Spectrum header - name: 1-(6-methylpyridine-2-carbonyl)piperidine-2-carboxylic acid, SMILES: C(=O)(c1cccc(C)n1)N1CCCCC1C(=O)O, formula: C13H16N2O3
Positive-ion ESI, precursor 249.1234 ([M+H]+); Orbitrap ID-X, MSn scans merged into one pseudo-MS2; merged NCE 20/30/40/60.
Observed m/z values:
mz, relative abundance, Annotation
203.1177, 100, C12H15N2O+
110.0599, 90, C6H8NO+
65.0385, 75, C5H5+
138.0548, 56, C7H8NO2+
92.0493, 37, C6H6N+
249.1234, 16, C13H17N2O3+
84.0803, 10, C5H10N+
120.0442, 5, C7H6NO+
66.0337, 3, C4H4N+
